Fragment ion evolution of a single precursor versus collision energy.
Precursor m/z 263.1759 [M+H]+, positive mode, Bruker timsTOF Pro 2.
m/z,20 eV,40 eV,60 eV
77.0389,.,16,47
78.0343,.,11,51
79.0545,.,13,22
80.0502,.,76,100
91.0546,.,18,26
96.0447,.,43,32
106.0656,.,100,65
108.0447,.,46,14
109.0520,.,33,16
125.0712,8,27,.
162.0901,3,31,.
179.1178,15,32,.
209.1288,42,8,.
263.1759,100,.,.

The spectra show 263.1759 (C15H23N2O2+) as the strongest signal at low energy, with 80.0502 (C5H6N+) taking its place at high energy.
Question: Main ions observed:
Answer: 209.1288 C11H17N2O2+; 179.1178 C10H15N2O+; 162.0901 C10H12NO+; 125.0712 C6H9N2O+; 109.0520 C6H7NO+; 108.0447 C6H6NO+; 106.0656 C7H8N+; 96.0447 C5H6NO+
Question: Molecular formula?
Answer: C15H22N2O2
Question: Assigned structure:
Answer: CC1OCCC1NCc1ccnc(OC2CCC2)c1
